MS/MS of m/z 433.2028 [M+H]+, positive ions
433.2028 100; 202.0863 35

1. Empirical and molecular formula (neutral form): C25H25FN4O2
2. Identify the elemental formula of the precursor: C25H26FN4O2+
3. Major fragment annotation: 202.0863 C12H12NO2+
4. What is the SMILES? Cc1ccc(C(=O)N2CCCn3nc(-c4ccc(F)cc4)cc3C2)cc1N1CCCC1=O
5. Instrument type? Orbitrap ID-X
6. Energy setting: NCE 20
